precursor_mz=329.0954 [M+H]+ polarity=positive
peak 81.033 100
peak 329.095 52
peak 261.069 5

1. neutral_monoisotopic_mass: 328.0882
2. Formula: C17H16N2O3S
3. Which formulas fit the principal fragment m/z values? 261.069 C13H13N2O2S+; 81.033 C5H5O+
4. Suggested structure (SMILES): c1coc(Cn2ccnc2SCC2COc3ccccc3O2)c1
5. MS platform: Orbitrap ID-X
6. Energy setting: NCE 20%
